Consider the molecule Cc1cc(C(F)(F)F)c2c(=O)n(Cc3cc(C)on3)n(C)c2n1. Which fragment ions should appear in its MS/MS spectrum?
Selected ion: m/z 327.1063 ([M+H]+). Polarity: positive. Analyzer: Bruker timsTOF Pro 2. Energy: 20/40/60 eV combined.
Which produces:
96.0446 123 C5H6NO+
97.0523 120
160.0374 73
161.0452 351
196.0686 83 C9H8F2N3+
211.0554 54
216.0750 157 C9H9F3N3+
217.0617 146
224.0630 73 C10H8F2N3O+
231.0614 72
244.0701 999 C10H9F3N3O+
255.0855 59 C11H10F3N4+
265.0931 65
297.0966 58 C13H12F3N4O+
307.1002 66 C14H13F2N4O2+
327.1067 576 C14H14F3N4O2+
CCS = 166.7
